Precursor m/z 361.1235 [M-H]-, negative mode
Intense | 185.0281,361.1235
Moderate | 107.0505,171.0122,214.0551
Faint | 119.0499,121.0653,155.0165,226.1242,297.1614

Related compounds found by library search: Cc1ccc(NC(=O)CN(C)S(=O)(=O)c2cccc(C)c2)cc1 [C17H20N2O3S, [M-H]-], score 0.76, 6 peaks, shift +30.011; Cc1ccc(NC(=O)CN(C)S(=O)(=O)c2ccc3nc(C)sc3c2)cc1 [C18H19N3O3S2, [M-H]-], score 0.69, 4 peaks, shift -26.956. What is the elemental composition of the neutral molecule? C18H22N2O4S. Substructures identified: amide; methoxy; sulfonamide; benzene ring. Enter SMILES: COc1ccc(C)cc1S(=O)(=O)N(C)CC(=O)Nc1ccc(C)cc1. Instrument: Bruker timsTOF Pro 2. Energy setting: 20/40/60 eV combined. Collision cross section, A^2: 184.1.
